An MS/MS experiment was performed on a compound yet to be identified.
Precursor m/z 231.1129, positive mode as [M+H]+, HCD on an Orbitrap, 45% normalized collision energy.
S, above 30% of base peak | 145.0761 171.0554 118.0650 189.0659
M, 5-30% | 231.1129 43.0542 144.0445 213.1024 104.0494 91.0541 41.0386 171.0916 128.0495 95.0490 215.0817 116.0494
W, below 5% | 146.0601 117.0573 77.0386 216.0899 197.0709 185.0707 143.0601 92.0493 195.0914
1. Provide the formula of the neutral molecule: C13H14N2O2
2. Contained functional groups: carboxylic acid; benzene ring; pyrazole
3. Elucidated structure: CC(C)c1nn(-c2ccccc2)cc1C(=O)O
